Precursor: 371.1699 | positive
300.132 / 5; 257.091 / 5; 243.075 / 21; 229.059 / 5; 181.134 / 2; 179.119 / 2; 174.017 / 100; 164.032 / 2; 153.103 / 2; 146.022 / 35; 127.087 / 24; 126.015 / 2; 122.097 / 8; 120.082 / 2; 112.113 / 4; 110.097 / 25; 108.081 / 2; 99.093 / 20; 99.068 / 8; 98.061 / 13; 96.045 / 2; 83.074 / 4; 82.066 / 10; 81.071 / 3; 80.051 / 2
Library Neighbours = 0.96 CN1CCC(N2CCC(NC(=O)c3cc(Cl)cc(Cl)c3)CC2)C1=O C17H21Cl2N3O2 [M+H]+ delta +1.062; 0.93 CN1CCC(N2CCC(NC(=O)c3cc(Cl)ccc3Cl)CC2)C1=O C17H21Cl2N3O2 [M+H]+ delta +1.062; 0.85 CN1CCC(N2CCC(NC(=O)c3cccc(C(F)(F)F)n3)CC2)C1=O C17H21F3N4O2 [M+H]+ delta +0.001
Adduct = [M+H]+
Formula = C17H21F3N4O2
Fragments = 243.075 C11H10F3N2O+; 174.017 C7H3F3NO+; 146.022 C6H3F3N+; 127.087 C6H11N2O+; 110.097 C7H12N+; 99.093 C5H11N2+; 98.061 C5H8NO+; 82.066 C5H8N+
Rdbe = 8
Smiles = CN1CCC(N2CCC(NC(=O)c3cncc(C(F)(F)F)c3)CC2)C1=O
Instrument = Bruker timsTOF Pro 2
Collision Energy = 60 eV
Ccs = 188.3
